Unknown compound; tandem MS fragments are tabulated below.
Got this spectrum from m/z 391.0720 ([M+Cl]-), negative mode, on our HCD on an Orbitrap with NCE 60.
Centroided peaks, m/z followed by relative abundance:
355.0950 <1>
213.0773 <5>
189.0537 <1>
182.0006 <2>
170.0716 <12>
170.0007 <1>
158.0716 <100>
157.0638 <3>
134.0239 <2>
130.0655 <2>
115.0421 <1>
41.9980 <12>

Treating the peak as [M+Cl]- leaves a neutral of 391.0720 - 34.9694 = 356.1026 Da.
Taking C18H17ClN4O2 from the 57 candidates at 5 ppm (-3.9 ppm error, RDBE 12).
Observed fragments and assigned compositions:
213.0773 C11H9N4O-, loss of C7H8Cl2O
170.0716 C10H8N3-, loss of C8H9Cl2NO2
158.0716 C9H8N3-, loss of C9H9Cl2NO2
157.0638 C9H7N3-, loss of C9H10Cl2NO2
41.9980 CNO-, loss of C17H17Cl2N3O; cyanate
Spectrum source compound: COc1cc(Cl)cc(C(=O)NCCc2nc(-c3ccccc3)n[nH]2)c1, C18H17ClN4O2.
